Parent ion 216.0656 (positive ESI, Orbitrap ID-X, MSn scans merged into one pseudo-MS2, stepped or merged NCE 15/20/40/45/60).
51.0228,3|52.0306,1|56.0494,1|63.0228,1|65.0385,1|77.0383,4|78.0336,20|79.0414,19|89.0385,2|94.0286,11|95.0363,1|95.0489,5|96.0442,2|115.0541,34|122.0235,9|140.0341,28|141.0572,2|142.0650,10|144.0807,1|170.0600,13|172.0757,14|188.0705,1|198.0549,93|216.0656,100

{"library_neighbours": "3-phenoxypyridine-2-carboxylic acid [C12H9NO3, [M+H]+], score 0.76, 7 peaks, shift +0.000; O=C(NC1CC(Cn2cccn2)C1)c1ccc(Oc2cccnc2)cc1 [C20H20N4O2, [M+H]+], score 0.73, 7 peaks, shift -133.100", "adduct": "[M+H]+", "formula": "C12H9NO3", "neutral_losses": "H2O (water) to 198.0549; CO2 (carbon dioxide) to 172.0757", "smiles": "O=C(O)c1ccncc1Oc1ccccc1"}
